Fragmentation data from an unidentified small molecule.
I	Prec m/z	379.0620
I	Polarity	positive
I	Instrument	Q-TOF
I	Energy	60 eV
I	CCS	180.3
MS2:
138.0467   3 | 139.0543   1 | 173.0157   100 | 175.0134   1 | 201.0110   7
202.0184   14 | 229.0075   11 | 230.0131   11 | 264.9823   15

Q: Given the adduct [M+H]+, what is the neutral mass? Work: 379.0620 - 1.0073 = 378.0547 Da.
187 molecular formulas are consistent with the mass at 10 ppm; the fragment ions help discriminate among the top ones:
C14H11FN6O4S +0.2 ppm, 100%
C15H15N4O4PS -1.2 ppm, 100%
C18H16Cl2N2O3 +2.4 ppm, 100%
Tie-break: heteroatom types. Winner C18H16Cl2N2O3 (+2.4 ppm, RDBE 11); runner-up C14H11FN6O4S needs more element kinds.
Breaking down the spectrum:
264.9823 C13H7Cl2O2+, loss of C5H10N2O
201.0110 C12H6ClO+, loss of C6H11ClN2O2
173.0157 C11H6Cl+, loss of C7H11ClN2O3
Proposed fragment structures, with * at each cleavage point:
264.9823 *C(=O)c1c(Cl)cccc1Oc1ccccc1Cl
All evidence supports C18H16Cl2N2O3 with the connectivity O=C1CCN(C(=O)c2c(Cl)cccc2Oc2ccccc2Cl)CCN1.
